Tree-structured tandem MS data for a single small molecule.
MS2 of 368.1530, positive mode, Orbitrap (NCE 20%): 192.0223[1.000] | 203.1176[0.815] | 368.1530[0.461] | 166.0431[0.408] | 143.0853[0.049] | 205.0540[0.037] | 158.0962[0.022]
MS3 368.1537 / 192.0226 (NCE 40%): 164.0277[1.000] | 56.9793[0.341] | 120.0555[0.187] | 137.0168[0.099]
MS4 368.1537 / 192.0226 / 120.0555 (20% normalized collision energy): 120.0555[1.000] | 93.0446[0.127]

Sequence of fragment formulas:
C19H22N5OS+, minus C11H16N2 gives C8H6N3OS+
{"adduct": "[M+H]+", "formula": "C19H21N5OS", "smiles": "Cn1cc(-c2ncc(C(=O)N3CC(CN)C(c4ccccc4)C3)s2)cn1", "name": "1-[(3R,4R)-1-[2-(1-methyl-1H-pyrazol-4-yl)-1,3-thiazole-5-carbonyl]-4-phenylpyrrolidin-3-yl]methanamine"}
